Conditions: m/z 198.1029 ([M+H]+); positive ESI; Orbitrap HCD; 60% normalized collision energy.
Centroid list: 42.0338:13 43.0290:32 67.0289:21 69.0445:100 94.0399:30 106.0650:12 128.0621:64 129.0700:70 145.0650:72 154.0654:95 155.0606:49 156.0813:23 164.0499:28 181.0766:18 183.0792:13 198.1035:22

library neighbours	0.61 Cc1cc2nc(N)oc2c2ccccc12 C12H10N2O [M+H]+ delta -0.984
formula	C12H11N3
fragments	181.0766 C12H9N2+, 164.0499 C12H6N+, 94.0399 C4H4N3+
class	Styrenes
smiles	Nc1nccc(C=Cc2ccccc2)n1
